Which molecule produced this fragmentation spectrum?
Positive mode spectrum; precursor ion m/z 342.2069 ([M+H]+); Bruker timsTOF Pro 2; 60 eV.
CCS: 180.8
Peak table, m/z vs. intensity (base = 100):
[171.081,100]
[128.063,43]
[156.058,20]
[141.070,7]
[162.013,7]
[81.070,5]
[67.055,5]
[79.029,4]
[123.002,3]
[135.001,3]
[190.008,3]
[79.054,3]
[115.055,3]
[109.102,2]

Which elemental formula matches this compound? C21H27NO3. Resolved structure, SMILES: COc1ccc2cccc(CC(=O)NC3CCOC(C(C)C)C3)c2c1.
